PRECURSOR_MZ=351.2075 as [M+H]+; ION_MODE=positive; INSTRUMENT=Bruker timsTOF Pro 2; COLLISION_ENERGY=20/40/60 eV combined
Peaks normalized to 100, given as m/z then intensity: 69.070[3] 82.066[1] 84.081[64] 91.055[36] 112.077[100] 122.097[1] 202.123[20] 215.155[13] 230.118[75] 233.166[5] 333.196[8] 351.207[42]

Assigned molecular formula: C22H26N2O2. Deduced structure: Cc1ccc(C)c(NC(=O)C2CCCN(C(=O)Cc3ccccc3)C2)c1. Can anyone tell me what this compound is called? N-(2,5-dimethylphenyl)-1-(2-phenylacetyl)piperidine-3-carboxamide.
